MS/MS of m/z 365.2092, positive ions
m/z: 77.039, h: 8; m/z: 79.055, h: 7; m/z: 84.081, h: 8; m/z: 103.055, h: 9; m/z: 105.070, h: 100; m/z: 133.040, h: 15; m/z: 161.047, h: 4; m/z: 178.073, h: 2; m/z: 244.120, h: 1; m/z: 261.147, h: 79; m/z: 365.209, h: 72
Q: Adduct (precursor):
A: [M+H]+
Q: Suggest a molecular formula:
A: C20H24N6O
Q: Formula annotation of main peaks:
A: 261.147 C12H17N6O+, 105.070 C8H9+, 103.055 C8H7+, 84.081 C5H10N+, 77.039 C6H5+
Q: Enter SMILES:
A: CC(c1ccccc1)N1CCC(NC(=O)c2cnc3c(c2)nnn3C)CC1
Q: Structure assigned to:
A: 3-methyl-N-[1-(1-phenylethyl)piperidin-4-yl]-3H-[1,2,3]triazolo[4,5-b]pyridine-6-carboxamide
Q: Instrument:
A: Bruker timsTOF Pro 2
Q: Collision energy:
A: stepped 20/40/60 eV
Q: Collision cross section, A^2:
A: 193.8
